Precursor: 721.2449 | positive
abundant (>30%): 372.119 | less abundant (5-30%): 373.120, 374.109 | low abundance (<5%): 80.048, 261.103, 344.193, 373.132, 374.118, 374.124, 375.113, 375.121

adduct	[2M+Na]+
formula	C17H23N3OS2
rdbe	8
smiles	Cc1ccsc1C(=O)N1CCC(CN(C)Cc2scnc2C)C1
instrument	Bruker timsTOF Pro 2
collision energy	60 eV
ccs	253.3
